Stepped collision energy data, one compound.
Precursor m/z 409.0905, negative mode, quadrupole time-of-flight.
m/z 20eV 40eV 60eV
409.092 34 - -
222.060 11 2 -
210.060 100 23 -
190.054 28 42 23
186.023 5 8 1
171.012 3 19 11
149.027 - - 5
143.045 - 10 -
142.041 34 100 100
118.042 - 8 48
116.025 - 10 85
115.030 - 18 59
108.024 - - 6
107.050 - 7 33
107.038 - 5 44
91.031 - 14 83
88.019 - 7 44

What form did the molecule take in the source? [M-H]-
What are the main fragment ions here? 222.060 C9H6F2N5-; 210.060 C8H6F2N5-; 190.054 C8H5FN5-; 107.050 C7H7O-
Which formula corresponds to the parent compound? C16H16F2N6O3S
Write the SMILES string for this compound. COc1ccc(S(=O)(=O)N2CC(Nc3ccc4nnc(C(F)F)n4n3)C2)cc1
Identity: N-[3-(difluoromethyl)-[1,2,4]triazolo[4,3-b]pyridazin-6-yl]-1-(4-methoxybenzenesulfonyl)azetidin-3-amine
